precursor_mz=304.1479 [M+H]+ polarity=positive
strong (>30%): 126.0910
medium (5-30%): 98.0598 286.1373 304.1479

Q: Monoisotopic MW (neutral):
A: 303.1405
Q: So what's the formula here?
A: C16H21N3OS
Q: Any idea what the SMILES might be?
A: CCc1cccc2sc(NCCCN3CCCC3=O)nc12
Q: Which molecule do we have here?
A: 1-{3-[(4-ethyl-1,3-benzothiazol-2-yl)amino]propyl}pyrrolidin-2-one
Q: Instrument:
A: Orbitrap ID-X
Q: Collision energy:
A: 30% (normalized)
